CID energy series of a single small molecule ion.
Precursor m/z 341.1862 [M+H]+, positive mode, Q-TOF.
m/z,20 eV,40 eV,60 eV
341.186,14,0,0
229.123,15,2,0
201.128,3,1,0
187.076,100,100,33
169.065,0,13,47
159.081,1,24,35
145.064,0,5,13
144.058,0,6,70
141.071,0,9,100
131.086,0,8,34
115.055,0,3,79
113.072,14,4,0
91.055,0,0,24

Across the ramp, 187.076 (C12H11O2+) is the base peak at the low end and 141.071 (C11H9+) at the high end.
Assigned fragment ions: 229.123 C15H17O2+, 187.076 C12H11O2+, 169.065 C12H9O+, 159.081 C11H11O+, 144.058 C10H8O+, 141.071 C11H9+, 131.086 C10H11+, 115.055 C9H7+. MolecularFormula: C20H24N2O3. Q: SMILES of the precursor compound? CC(C)c1ccc2c(c1)C1(CCO2)CC1C(=O)N(C)Cc1ccon1.
